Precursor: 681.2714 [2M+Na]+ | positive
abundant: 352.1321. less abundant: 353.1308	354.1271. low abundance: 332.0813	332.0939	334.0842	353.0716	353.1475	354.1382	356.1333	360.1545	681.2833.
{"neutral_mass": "329.1409", "formula": "C14H23N3O4S", "instrument": "Bruker timsTOF Pro 2", "collision_energy": "20 eV", "ccs": "255.4"}
